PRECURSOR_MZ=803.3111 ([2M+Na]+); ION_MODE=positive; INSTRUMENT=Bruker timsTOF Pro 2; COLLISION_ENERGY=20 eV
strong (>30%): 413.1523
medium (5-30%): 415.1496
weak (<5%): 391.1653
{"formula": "C20H26N2O4S"}
